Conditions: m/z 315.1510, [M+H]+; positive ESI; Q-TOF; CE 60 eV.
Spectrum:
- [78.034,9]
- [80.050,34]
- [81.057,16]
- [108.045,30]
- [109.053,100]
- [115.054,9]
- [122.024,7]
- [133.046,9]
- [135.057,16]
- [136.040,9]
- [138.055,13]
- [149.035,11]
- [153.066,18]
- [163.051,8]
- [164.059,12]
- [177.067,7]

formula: C18H19FN2O2
smiles: Cn1cc(C(=O)NCC2(c3ccc(F)cc3)CCC2)ccc1=O
